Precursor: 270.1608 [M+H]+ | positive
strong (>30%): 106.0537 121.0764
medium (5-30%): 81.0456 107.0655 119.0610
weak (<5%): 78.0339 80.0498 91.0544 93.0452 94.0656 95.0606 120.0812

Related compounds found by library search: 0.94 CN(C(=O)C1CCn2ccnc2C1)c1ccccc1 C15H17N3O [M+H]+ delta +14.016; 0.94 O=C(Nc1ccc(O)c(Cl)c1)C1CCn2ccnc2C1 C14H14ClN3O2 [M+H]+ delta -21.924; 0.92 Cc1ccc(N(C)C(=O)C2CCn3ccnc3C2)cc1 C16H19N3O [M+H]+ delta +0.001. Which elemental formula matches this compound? C16H19N3O. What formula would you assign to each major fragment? 121.0764 C7H9N2+, 119.0610 C7H7N2+, 106.0537 C6H6N2+. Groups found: amide; benzene ring; imidazole. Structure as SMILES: Cc1cccc(N(C)C(=O)C2CCn3ccnc3C2)c1. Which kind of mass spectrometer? Bruker timsTOF Pro 2. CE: 60 eV. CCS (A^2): 165.4.
